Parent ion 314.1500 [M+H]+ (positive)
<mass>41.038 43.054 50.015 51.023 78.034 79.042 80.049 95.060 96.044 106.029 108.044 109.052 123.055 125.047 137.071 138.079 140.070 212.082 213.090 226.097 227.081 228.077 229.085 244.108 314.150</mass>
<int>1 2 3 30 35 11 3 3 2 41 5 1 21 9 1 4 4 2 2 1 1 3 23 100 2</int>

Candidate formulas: C17H19N3O3 (+0.3 ppm), C14H23ClF3NO (+2.2 ppm), C9H23N5O5S (+2.3 ppm), C12H19F4N3O2 (+4.4 ppm); 17 CHNOPSFCl formulas within 5 ppm
Which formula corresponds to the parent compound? C17H19N3O3
Q: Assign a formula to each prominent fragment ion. 244.108 C13H14N3O2+, 123.055 C6H7N2O+, 106.029 C6H4NO+, 78.034 C5H4N+, 51.023 C4H3+
Structure, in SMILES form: COc1cc(NC(=O)c2cccnc2)ccc1NC(=O)C(C)C
Instrument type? Orbitrap ID-X, MSn scans merged into one pseudo-MS2
CE: merged NCE 20/30/40/60
